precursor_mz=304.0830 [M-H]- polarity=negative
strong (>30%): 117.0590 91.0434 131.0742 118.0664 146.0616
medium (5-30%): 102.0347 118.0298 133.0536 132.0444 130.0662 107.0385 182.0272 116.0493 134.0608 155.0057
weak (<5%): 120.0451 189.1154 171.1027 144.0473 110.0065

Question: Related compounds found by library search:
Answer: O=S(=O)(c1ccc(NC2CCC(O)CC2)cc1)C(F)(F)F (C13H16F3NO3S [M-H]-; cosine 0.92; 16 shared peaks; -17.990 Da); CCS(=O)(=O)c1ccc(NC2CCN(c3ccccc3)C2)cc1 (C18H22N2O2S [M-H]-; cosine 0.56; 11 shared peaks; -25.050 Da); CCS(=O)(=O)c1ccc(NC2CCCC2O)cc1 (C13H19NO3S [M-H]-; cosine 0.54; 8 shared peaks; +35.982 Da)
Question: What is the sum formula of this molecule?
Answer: C13H17F2NO3S
Question: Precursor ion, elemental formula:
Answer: C13H16F2NO3S-
Question: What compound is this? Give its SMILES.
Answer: O=S(=O)(c1ccc(NC2CCC(O)CC2)cc1)C(F)F
Question: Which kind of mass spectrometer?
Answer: Bruker timsTOF Pro 2
Question: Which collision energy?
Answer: 60 eV
Question: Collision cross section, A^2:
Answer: 168.6
